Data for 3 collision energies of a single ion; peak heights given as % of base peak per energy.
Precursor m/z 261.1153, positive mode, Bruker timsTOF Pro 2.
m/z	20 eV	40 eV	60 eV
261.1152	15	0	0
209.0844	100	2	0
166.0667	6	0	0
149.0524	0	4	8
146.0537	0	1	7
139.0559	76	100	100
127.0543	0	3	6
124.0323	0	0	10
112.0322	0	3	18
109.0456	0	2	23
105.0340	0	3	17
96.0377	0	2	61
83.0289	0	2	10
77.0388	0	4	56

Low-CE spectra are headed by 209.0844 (C9H10FN4O+); high-CE spectra are headed by 139.0559 (C8H8FO+).
1. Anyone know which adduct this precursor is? [M+H]+
2. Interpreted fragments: 209.0844 C9H10FN4O+, 139.0559 C8H8FO+, 109.0456 C7H6F+, 105.0340 C7H5O+, 96.0377 C6H5F+, 77.0388 C6H5+
3. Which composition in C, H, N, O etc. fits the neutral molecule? C13H13FN4O
4. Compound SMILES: CC#CCn1nnnc1Cc1ccc(OC)c(F)c1
